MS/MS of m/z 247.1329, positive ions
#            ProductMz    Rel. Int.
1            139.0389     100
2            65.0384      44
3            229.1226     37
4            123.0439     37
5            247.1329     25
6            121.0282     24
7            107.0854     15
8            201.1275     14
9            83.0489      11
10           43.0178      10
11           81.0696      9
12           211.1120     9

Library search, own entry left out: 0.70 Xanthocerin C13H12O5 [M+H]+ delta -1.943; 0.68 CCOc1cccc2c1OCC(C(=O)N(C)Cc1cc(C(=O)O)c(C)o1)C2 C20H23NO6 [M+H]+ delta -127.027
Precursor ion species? [M+H]+
Give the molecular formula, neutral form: C15H18O3
Can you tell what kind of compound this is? Sesquiterpenoids
NP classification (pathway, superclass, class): Terpenoids > Sesquiterpenoids > Germacrane sesquiterpenoids
Translate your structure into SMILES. c12c(C)coc1CC(C)=CCCC1(C)OC1C2=O
What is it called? Zederone
Most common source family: Zingiberaceae
Which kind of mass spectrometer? Orbitrap ID-X
CE: merged NCE 15/20/60
